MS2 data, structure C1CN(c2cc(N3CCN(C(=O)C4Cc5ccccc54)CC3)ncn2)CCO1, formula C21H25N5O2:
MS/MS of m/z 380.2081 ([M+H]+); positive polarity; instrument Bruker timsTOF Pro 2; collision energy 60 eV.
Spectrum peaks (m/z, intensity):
131.0495 100
103.0546 66
149.0829 36
207.1244 28
193.1086 25
163.0980 22
233.1400 19
136.0824 18
77.0390 14
248.1509 12
204.1249 12
165.0892 12
179.1047 12
119.0608 11
129.0696 10
CCS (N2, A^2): 194.0
